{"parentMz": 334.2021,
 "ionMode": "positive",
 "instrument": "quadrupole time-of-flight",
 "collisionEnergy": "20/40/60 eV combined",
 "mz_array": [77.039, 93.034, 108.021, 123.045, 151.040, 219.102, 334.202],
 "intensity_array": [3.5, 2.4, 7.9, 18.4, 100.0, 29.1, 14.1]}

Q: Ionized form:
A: [M+H]+
Q: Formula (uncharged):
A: C19H27NO4
Q: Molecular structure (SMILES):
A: COc1cc(C(=O)N2CCC(OC)CC2)ccc1OC1CCCC1
Q: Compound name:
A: 1-[4-(cyclopentyloxy)-3-methoxybenzoyl]-4-methoxypiperidine
